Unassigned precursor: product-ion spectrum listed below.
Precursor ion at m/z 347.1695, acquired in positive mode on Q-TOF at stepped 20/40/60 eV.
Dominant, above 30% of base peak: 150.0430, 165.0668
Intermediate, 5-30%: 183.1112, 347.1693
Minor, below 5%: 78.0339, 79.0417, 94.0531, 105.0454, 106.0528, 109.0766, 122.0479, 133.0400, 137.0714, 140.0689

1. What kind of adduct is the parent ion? [M+H]+
2. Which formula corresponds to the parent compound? C15H21F3N4O2
3. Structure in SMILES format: COc1ncc(C)cc1NC(=O)N1CCN(C(C)C(F)(F)F)CC1
4. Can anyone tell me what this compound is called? N-(2-methoxy-5-methylpyridin-3-yl)-4-(1,1,1-trifluoropropan-2-yl)piperazine-1-carboxamide
